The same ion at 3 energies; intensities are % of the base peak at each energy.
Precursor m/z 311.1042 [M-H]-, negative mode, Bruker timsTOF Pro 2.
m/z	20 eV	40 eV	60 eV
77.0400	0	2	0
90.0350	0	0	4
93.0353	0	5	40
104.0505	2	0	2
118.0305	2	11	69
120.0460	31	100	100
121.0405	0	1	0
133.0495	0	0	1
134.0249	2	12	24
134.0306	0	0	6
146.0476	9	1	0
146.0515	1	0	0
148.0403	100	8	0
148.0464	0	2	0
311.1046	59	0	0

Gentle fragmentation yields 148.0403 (C8H6NO2-) as the main ion, while stronger fragmentation makes 120.0460 (C7H6NO-) the main ion.
formula	C17H16N2O4
smiles	COc1cccc(CNC(=O)Cn2c(=O)oc3ccccc32)c1
